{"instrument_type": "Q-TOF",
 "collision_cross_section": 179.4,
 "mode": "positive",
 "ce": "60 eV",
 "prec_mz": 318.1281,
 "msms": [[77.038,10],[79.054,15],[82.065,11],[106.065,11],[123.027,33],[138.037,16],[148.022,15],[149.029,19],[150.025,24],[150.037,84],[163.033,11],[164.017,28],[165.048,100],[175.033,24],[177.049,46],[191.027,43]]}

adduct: [M+H]+
formula: C16H19N3O2S
smiles: C1(C(=O)Nc2nc3ccc(C)cc3s2)NCC12CCOCC2
name: N-(6-methyl-1,3-benzothiazol-2-yl)-7-oxa-2-azaspiro[3.5]nonane-1-carboxamide
